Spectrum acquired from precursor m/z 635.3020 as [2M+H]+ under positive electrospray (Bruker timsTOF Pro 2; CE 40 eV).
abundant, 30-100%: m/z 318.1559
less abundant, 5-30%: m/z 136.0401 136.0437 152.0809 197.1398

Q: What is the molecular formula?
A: C15H19N5O3
Q: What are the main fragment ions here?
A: 318.1559 C15H20N5O3+, 152.0809 C7H10N3O+, 136.0401 C7H6NO2+
Q: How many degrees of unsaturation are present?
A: 9
Q: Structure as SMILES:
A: COc1ncccc1C(=O)N(C)CC1OCCC1c1ncn[nH]1
